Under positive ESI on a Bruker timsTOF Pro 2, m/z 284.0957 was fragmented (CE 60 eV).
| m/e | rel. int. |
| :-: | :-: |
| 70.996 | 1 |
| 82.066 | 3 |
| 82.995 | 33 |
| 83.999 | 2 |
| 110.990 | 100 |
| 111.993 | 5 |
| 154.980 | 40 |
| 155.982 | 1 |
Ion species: [M+H]+. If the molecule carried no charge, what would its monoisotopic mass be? 283.0878. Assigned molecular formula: C13H17NO4S. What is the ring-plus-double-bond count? 6. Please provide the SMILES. CCOCC1CCN(C(=O)c2ccc(C(=O)O)s2)C1. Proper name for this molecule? 5-[3-(ethoxymethyl)pyrrolidine-1-carbonyl]thiophene-2-carboxylic acid.
